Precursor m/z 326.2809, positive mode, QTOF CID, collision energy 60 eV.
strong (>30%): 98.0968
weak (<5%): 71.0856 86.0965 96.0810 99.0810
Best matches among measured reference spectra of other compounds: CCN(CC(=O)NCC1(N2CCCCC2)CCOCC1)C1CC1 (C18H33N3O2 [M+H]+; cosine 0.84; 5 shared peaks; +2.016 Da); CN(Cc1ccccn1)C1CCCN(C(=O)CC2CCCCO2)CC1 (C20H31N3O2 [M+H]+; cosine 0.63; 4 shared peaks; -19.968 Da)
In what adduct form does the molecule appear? [M+H]+
What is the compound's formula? C18H35N3O2
Give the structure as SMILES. CCN(CC)CC1CCN(C(=O)CNC(=O)CC(C)(C)C)CC1
